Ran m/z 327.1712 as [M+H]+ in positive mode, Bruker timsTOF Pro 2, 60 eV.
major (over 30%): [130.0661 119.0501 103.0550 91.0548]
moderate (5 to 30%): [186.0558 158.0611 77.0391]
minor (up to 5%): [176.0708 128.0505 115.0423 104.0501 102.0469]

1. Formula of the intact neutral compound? C19H22N2O3
2. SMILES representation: Cc1ccc(-c2ocnc2C(=O)N2CC3CCCC(C2)C3O)cc1
